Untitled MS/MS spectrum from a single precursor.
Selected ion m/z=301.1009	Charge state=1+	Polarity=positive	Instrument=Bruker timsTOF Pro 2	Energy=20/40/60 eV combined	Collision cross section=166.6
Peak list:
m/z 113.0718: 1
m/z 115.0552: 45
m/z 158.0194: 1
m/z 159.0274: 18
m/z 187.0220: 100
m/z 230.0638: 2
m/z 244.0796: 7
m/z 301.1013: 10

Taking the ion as [M+H]+, the neutral mass is 301.1009 - 1.0073 = 300.0936 Da.
There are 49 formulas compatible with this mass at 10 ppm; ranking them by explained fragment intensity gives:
C16H16N2O2S +1.2 ppm, 100%
C13H14F2N2O4 +4.9 ppm, 100%
C9H13FN8OS +6.4 ppm, 100%
Fragment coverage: C16H16N2O2S equals C13H14F2N2O4. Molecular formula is C16H16N2O2S (+1.2 ppm, RDBE 10).
With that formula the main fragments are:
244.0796 C14H14NOS+, loss of C2H3NO
187.0220 C11H7OS+, loss of C5H10N2O
159.0274 C10H7S+, loss of C6H10N2O2
Fragment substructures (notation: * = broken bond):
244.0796 *CCN(C*)C(=O)c1cscc1-c1ccccc1
187.0220 *C(=O)c1cscc1-c1ccccc1
159.0274 *c1cscc1-c1ccccc1
Best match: CN1CCN(C(=O)c2cscc2-c2ccccc2)CC1=O [C16H16N2O2S]
